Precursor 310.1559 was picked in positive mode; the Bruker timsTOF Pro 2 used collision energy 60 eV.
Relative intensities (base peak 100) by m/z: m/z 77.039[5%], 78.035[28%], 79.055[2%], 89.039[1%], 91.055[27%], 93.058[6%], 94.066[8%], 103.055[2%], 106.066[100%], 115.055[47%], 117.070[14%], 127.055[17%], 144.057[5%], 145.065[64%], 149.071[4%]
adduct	[M+H]+
neutral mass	309.1477
candidate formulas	C10H21ClFN7O (+2.0 ppm), C18H19N3O2 (+2.9 ppm), C10H20F5N3O2 (+3.4 ppm), C13H20ClN7 (+5.7 ppm), C13H19F4N3O (+7.1 ppm); 26 CHNOPSFCl formulas within 10 ppm
formula	C18H19N3O2
fragments	145.065 C10H9O+; 127.055 C10H7+; 117.070 C9H9+; 115.055 C9H7+; 106.066 C7H8N+; 94.066 C6H8N+; 91.055 C7H7+; 78.035 C5H4N+
rdbe	11
groups	urea, benzene ring, pyridine, furan
smiles	Cc1c(CNC(=O)NCCc2ccccn2)oc2ccccc12
